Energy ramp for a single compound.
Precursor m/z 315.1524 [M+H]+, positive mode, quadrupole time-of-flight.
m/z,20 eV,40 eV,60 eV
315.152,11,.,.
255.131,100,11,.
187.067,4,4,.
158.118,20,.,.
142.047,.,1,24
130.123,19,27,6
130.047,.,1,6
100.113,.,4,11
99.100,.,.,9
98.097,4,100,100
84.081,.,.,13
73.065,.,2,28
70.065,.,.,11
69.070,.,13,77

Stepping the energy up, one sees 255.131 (C13H17F2N2O+) lose its lead to 98.097 (C6H12N+).
- Fragment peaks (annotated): 255.131 C13H17F2N2O+; 158.118 C8H16NO2+; 142.047 C7H6F2N+; 130.123 C7H16NO+; 100.113 C6H14N+; 98.097 C6H12N+; 84.081 C5H10N+; 69.070 C5H9+
- Suggest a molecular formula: C15H20F2N2O3
- Structure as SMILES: COC(=O)C(NCC(=O)Nc1cc(F)ccc1F)C(C)(C)C
